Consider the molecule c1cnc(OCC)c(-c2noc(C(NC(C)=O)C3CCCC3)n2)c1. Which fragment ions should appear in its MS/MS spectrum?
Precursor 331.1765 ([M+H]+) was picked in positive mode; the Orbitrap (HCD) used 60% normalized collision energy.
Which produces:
**high (over 30%)** 81.070	98.096	136.050
**mid (5 to 30%)** 79.054
**low (up to 5%)** 56.049	60.044	108.055	118.040	121.039
